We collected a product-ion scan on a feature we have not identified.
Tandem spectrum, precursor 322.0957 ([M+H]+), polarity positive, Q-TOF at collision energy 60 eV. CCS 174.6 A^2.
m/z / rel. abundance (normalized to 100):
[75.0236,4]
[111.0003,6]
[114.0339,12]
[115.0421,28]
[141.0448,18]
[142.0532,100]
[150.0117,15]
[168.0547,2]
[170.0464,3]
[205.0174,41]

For [M+H]+ the neutral molecule weighs 322.0957 - 1.0073 = 321.0884.
66 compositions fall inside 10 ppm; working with C15H16ClN3O3 (+1.3 ppm; RDBE 9).
Can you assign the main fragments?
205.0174 C10H6ClN2O+, loss of C5H11NO2
142.0532 C9H6N2+, loss of C6H11ClNO3
141.0448 C9H5N2+, loss of C6H12ClNO3
111.0003 C6H4Cl+, loss of C9H13N3O3
75.0236 C6H3+, loss of C9H14ClN3O3
Here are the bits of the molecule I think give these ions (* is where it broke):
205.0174 *C(=O)c1ccn(-c2ccc(Cl)cc2)n1
142.0532 *c1ccc(-n2ccc(*)n2)cc1
141.0448 *c1ccc(-n2ccc(*)n2)cc1
111.0003 *c1ccc(Cl)cc1
Spectrum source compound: c1cc(-n2ccc(C(=O)NC3(CO)CCOC3)n2)ccc1Cl, C15H16ClN3O3.
